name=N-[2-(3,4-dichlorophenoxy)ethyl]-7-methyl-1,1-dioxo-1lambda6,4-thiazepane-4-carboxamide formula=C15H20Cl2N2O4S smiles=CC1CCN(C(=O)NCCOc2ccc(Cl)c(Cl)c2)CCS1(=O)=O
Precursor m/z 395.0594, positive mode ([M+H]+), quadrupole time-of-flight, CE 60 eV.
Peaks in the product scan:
77.0065 (rel. 43)
81.0013 (rel. 96)
84.0822 (rel. 88)
92.0163 (rel. 54)
98.0974 (rel. 46)
99.0564 (rel. 42)
99.1046 (rel. 42)
104.0170 (rel. 999)
110.0267 (rel. 33)
122.0276 (rel. 737)
125.0163 (rel. 72)
135.0488 (rel. 79)
154.0166 (rel. 37)
164.0745 (rel. 489)
